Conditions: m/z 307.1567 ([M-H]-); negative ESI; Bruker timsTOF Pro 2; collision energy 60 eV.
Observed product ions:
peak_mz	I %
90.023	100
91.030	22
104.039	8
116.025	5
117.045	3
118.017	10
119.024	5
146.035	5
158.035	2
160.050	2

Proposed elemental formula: C18H20N4O
Predicted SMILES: Cc1cccc(N2CCN(C(=O)c3c[nH]c(C#N)c3)CC2)c1C
